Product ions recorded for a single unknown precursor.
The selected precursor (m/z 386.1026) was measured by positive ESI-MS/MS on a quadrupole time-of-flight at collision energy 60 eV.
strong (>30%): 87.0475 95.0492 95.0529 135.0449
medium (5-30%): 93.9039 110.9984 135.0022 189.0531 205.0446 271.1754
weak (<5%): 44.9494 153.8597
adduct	[M+Na]+
formula	C18H21NO5S
smiles	COc1ccccc1C(=O)N(Cc1ccc(C)o1)C1CCS(=O)(=O)C1
